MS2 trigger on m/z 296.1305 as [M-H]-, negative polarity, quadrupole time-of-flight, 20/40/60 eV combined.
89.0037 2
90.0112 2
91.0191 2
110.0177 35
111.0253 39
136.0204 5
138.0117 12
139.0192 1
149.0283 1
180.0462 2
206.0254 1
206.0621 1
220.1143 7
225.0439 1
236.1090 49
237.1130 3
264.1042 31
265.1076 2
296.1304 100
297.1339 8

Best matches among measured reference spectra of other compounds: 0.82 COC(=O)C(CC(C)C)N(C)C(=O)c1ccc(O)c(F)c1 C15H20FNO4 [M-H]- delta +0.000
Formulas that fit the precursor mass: C15H20FNO4 (+0.5 ppm), C12H25Cl2N3O (+1.0 ppm), C13H22F3NOS (+1.2 ppm), C13H25F2NS2 (-6.3 ppm), C13H19F4NO2 (+8.7 ppm); 25 CHNOPSFCl formulas within 10 ppm
Anyone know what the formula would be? C15H20FNO4
Which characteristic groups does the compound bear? ester, amide, phenol, methoxy, benzene ring, aryl fluoride
Molecular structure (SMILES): CCC(C)CC(NC(=O)c1ccc(O)c(F)c1)C(=O)OC
